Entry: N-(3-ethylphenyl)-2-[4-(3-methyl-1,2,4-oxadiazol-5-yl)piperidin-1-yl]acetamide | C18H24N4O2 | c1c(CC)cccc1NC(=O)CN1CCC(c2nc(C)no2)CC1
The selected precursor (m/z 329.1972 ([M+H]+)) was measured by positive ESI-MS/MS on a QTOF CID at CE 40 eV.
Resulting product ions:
69.0455	11
81.0336	2
96.0815	23
124.0762	3
137.0710	33
139.0863	2
180.1135	100
